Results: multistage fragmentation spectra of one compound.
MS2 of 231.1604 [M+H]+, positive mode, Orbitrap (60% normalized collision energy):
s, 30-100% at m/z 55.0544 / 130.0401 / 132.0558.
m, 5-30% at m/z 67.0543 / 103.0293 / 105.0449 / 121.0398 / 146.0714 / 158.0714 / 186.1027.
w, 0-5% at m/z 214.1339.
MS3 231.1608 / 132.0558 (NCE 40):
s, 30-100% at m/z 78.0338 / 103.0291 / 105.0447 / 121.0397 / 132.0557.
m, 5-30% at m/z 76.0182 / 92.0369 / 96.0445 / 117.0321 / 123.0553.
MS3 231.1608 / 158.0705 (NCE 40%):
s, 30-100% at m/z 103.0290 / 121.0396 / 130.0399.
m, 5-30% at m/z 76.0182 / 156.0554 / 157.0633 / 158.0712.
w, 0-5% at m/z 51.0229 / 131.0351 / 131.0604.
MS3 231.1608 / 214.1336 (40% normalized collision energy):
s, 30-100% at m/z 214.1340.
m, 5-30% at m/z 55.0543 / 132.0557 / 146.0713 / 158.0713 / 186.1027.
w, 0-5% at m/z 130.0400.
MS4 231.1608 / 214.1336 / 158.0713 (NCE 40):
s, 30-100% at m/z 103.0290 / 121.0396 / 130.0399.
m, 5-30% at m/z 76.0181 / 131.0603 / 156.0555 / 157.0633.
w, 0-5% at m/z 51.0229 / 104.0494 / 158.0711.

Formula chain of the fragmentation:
C13H19N4+, minus C6H13N gives C7H6N3+
C13H19N4+, minus C4H11N gives C9H8N3+
C13H19N4+, minus H3N gives C13H16N3+, minus C4H8 gives C9H8N3+
- Anyone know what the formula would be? C13H18N4
- Structure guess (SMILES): C1CC(CCN)CCN1c1ccc(C#N)nc1
